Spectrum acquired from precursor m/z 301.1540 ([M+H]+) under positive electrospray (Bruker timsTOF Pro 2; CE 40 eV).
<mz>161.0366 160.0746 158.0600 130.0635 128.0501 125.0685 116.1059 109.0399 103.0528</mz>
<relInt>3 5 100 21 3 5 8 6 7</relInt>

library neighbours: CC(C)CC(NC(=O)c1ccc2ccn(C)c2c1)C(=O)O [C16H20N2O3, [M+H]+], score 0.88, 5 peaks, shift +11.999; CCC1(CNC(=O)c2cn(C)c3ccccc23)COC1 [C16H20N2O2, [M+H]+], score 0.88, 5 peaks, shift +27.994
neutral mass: 300.1474
candidate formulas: C17H20N2O3 (-2.2 ppm), C14H21FN2O4 (-6.0 ppm), C13H24N4S2 (+8.3 ppm); 30 CHNOPSFCl formulas within 10 ppm
formula: C17H20N2O3
precursor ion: C17H21N2O3+
groups: amide, alcohol, benzene ring, pyridine
smiles: CN(CC1CC(O)C1)C(=O)Cc1cc2ccccc2[nH]c1=O
